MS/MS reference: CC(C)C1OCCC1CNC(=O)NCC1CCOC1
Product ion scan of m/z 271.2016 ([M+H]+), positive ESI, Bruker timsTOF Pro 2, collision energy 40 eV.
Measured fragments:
INTENSE: 85.0653,102.0919,109.1018. MODERATE: 67.0546,79.0549,81.0703,83.0494,83.0861,107.0857,127.1123,128.1073,144.1396.
CCS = 164.5
